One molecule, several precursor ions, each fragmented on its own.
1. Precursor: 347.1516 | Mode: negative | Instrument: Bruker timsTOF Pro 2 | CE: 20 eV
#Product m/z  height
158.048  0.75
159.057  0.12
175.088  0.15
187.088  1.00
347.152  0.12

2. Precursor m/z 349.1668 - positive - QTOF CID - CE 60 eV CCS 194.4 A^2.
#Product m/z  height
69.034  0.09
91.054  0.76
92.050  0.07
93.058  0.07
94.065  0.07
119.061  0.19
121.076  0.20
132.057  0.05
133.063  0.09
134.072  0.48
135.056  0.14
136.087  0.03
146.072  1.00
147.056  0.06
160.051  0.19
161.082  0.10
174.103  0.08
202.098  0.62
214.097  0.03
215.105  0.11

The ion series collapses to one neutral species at 348.1589 from 347.1516 as [M-H]-; 348.1595 from 349.1668 as [M+H]+.
Chemical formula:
C20H20N4O2
Major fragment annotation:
from the [M-H]- precursor, 187.088 C11H11N2O-; 175.088 C10H11N2O-; 159.057 C9H7N2O-; 158.048 C9H6N2O-
Q: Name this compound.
N-(4-{[(5-benzyl-1,2,4-oxadiazol-3-yl)methyl]amino}phenyl)cyclopropanecarboxamide
What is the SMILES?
O=C(Nc1ccc(NCc2noc(Cc3ccccc3)n2)cc1)C1CC1
